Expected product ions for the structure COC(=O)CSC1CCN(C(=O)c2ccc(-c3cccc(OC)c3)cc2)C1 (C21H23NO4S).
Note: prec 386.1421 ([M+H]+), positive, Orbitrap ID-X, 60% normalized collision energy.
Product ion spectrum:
(140.0618,4%) (152.0618,8%) (153.0695,23%) (168.0567,31%) (171.0802,5%) (183.0803,44%) (211.0753,100%)
